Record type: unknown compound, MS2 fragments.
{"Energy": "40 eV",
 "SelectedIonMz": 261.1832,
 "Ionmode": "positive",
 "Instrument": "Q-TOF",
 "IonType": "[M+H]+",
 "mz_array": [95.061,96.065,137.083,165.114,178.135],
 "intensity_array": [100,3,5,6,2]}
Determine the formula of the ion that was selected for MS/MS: C13H21N6+
What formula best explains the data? C13H20N6
Unsaturation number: 7
Name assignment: 2-(5-methyl-1H-1,2,4-triazol-3-yl)-1-[(1-methyl-1H-pyrazol-5-yl)methyl]piperidine
Write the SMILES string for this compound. C1CCC(c2n[nH]c(C)n2)N(Cc2ccnn2C)C1
